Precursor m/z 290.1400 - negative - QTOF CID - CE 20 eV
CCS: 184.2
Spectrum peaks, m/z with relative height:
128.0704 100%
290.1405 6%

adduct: [M-H]-
formula: C16H21NO4
groups: carboxylic acid, amide, benzene ring, pyrrolidine
smiles: CCOc1ccc(CC(=O)N2CCC(C)(C(=O)O)C2)cc1
